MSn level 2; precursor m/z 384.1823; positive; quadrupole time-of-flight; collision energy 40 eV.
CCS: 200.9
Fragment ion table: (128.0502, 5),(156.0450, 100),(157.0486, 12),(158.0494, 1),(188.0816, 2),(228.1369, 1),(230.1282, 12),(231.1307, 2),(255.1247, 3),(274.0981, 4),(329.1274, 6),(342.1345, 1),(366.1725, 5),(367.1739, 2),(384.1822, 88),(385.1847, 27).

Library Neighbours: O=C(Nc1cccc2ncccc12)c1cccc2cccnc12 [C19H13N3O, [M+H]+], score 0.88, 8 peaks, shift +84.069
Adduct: [M+H]+
Formula: C23H21N5O
Smiles: O=C(Nc1ccc(-c2nnc3n2CCCCC3)cc1)c1cccc2cccnc12
Name: N-(4-{5H,6H,7H,8H,9H-[1,2,4]triazolo[4,3-a]azepin-3-yl}phenyl)quinoline-8-carboxamide
